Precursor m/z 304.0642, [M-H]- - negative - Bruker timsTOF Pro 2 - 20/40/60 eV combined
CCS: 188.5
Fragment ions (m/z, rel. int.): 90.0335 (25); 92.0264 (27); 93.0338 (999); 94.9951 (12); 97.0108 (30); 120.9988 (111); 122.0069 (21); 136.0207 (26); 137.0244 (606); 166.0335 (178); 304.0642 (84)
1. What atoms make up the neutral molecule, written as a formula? C15H15NO4S
2. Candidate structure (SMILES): Cc1ccc(C(=O)NCCOc2ccc(C(=O)O)cc2)s1
